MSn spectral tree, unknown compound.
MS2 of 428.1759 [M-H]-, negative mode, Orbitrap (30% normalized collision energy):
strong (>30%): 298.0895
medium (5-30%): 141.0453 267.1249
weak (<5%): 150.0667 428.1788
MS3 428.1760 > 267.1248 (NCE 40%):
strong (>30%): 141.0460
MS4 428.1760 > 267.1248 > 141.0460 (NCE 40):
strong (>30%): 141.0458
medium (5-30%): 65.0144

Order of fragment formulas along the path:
C21H26N5O3S- -(C6H11NO2S)-> C15H15N4O-
Question: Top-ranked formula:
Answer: C21H27N5O3S
Question: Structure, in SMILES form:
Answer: COCCCNC(=O)CSc1nnc(-c2c[nH]c3ccccc23)n1CC1CCCO1
